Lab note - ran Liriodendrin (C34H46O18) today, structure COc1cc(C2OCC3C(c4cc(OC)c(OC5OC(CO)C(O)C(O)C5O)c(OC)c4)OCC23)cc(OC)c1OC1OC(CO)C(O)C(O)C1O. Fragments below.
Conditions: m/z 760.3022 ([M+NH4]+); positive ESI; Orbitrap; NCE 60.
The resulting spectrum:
m/z & intensité & attribution \\
79.054 & 8 & C6H7+ \\
81.033 & 15 & C5H5O+ \\
85.028 & 12 & C4H5O2+ \\
107.049 & 18 & C7H7O+ \\
115.054 & 14 & C9H7+ \\
117.070 & 38 &  \\
131.086 & 8 &  \\
145.065 & 99 & C10H9O+ \\
156.057 & 15 & C11H8O+ \\
159.081 & 12 & C11H11O+ \\
167.070 & 62 & C9H11O3+ \\
173.060 & 100 & C11H9O2+ \\
187.076 & 8 & C12H11O2+ \\
190.062 & 87 & C11H10O3+ \\
202.063 & 13 & C12H10O3+ \\
203.070 & 7 & C12H11O3+ \\
205.086 & 20 & C12H13O3+ \\
217.086 & 55 & C13H13O3+ \\
315.086 & 12 & C17H15O6+ \\
